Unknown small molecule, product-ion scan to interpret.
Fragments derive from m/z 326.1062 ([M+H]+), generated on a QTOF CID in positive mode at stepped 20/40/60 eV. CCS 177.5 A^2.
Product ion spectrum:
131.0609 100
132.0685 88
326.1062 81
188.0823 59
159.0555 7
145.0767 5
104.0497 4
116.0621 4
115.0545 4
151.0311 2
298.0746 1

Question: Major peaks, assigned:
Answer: 188.0823 C10H10N3O+, 132.0685 C8H8N2+, 131.0609 C8H7N2+
Question: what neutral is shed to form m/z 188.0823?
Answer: C8H7Cl
Question: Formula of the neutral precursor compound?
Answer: C18H16ClN3O
Question: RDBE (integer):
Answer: 12
Question: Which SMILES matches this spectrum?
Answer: O=C(Cc1c[nH]c2ncccc12)N1CCC1c1ccc(Cl)cc1
